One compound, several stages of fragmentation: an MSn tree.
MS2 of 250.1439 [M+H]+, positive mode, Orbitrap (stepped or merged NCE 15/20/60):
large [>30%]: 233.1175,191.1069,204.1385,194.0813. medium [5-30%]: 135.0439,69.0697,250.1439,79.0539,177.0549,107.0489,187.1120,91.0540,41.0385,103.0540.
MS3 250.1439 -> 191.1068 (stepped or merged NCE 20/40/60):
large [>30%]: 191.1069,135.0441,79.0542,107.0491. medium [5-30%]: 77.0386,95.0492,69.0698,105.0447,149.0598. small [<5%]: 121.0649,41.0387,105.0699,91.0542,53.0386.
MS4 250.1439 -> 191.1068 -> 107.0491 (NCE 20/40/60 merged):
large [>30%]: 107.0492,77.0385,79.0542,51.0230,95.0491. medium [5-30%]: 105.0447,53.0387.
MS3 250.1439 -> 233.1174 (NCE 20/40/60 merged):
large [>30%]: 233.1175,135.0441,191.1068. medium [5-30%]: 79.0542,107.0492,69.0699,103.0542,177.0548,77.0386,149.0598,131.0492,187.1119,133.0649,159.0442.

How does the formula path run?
C14H20NO3+ -(C2H5NO)-> C12H15O2+ -(C5H8O)-> C7H7O+
C14H20NO3+ -(H3N)-> C14H17O3+
Question: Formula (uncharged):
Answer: C14H19NO3
Question: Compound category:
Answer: Amino acids, peptides, and analogues
Question: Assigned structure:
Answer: CC(C)=CCc1cc(CC(N)C(=O)O)ccc1O
Question: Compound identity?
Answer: 3-dimethylallyl-l-tyrosine
